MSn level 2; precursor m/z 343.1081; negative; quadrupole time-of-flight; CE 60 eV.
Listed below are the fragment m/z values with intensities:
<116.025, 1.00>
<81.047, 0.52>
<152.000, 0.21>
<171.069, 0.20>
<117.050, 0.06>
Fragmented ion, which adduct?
[M-H]-
Formulas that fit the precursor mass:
C16H17ClN6O (+0.4 ppm), C15H17N6O2P (+0.9 ppm), C13H26ClFN2OS2 (-1.6 ppm), C15H30Cl2S2 (-3.6 ppm), C19H21O4P (-6.9 ppm); 82 CHNOPSFCl formulas within 10 ppm
Which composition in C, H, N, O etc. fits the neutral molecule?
C16H17ClN6O
Label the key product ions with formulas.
116.025 C6H2N3-, 81.047 C4H5N2-
Give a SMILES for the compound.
Cn1cc(C(=O)NC2CCN(c3ncc(C#N)cc3Cl)CC2)cn1
